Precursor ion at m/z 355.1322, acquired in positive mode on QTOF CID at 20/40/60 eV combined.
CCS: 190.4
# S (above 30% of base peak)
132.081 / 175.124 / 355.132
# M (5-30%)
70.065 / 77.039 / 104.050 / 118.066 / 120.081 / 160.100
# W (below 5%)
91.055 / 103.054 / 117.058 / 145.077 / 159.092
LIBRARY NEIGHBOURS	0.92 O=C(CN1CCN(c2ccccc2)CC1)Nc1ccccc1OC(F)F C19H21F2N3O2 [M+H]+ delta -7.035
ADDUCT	[M+H]+
CANDIDATE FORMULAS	C19H19ClN4O (+0.5 ppm), C10H20F5N4O2P (+1.5 ppm), C15H25F2O3PS (+5.4 ppm), C8H21ClF2N6O5 (+5.4 ppm); 93 CHNOPSFCl formulas within 10 ppm
FORMULA	C19H19ClN4O
GROUPS	amide; tertiary amine; aniline nitrogen; nitrile; benzene ring; piperazine; aryl chloride
SMILES	N#Cc1ccc(NC(=O)CN2CCN(c3ccccc3)CC2)cc1Cl
